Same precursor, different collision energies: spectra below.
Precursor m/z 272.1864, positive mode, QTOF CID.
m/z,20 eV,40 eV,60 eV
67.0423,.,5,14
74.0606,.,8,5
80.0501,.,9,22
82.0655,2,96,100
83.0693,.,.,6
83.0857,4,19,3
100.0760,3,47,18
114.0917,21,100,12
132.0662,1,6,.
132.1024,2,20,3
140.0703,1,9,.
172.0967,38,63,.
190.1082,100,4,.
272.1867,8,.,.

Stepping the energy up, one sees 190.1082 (C8H16NO4+) lose its lead to 82.0655 (C5H8N+).
Adduct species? [M+H]+. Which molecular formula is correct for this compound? C14H25NO4. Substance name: 2-(cyclohexyloxy)-1-[(2S,4S)-2-(hydroxymethyl)-4-methoxypyrrolidin-1-yl]ethan-1-one. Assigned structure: COC1CC(CO)N(C(=O)COC2CCCCC2)C1.
